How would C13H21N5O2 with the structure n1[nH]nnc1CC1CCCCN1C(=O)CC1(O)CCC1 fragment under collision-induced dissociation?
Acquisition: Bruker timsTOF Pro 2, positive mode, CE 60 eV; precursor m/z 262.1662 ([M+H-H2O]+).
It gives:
tall	84.0816 [C5H10N+]
medium	82.0659 [C5H8N+],96.0810 [C6H10N+],104.0516 [C7H6N+],108.0669,140.1205
CCS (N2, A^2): 157.3
